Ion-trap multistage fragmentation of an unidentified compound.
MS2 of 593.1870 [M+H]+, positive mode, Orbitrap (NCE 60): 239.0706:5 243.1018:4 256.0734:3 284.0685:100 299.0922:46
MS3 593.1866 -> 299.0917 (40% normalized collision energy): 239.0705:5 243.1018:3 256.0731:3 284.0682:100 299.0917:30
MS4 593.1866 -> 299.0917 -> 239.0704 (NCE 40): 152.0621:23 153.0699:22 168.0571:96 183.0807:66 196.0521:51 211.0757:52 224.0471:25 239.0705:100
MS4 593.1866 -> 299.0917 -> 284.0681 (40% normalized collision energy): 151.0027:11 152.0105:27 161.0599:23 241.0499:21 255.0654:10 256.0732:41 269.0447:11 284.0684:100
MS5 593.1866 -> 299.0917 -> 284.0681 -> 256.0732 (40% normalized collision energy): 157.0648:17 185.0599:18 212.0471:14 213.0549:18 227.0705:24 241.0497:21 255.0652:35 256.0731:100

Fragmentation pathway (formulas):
C28H33O14+ -(C11H18O9)-> C17H15O5+ -(C2H4O2)-> C15H11O3+
C28H33O14+ -(C11H18O9)-> C17H15O5+ -(CH3)-> C16H12O5+ -(CO)-> C15H12O4+
Formula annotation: C28H32O14. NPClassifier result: Shikimates and Phenylpropanoids / Isoflavonoids / Isoflavones. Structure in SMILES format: COc1ccc(-c2coc3c(OC)c(OC4OC(COC5OCC(O)(CO)C5O)C(O)C(O)C4O)ccc3c2=O)cc1.
